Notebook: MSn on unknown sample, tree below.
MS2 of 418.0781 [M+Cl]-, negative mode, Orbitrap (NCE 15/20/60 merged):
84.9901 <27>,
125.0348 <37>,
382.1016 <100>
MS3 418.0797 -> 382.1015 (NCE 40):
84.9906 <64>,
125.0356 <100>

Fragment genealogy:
C17H16ClF3N3O4- -(ClH)-> C17H15F3N3O4-
1. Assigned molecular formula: C17H16F3N3O4
2. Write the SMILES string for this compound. COC(=O)c1cnn(CC(=O)NC2(c3ccc(OC(F)(F)F)cc3)CC2)c1
